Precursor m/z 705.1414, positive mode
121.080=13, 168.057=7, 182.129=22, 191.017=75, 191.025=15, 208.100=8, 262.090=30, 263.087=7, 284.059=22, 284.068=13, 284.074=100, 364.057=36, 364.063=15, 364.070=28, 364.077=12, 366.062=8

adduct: [2M+Na]+
formula: C15H19NO4S2
smiles: Cc1ccc(-c2ccc(C(=O)NCC(C)(C)S(C)(=O)=O)s2)o1
instrument: Bruker timsTOF Pro 2
collision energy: 60 eV
ccs: 254.9
